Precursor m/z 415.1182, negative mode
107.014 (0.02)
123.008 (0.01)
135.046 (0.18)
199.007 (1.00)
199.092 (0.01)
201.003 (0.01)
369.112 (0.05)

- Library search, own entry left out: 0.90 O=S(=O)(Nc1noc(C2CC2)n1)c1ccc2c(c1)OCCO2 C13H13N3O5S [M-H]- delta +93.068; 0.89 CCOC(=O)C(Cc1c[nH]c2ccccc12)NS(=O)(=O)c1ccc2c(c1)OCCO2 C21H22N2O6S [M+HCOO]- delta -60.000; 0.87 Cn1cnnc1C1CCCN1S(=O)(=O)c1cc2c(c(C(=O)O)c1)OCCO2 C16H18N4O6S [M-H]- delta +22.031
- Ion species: [M+HCOO]-
- Determine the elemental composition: C16H22N2O6S
- Elemental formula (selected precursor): C17H23N2O8S-
- Predicted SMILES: CC(C)NC(=O)CNC(=O)CCS(=O)(=O)c1ccc2c(c1)OCCO2
- MS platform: Bruker timsTOF Pro 2
- Energy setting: 20/40/60 eV combined
- Collision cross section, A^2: 189.3
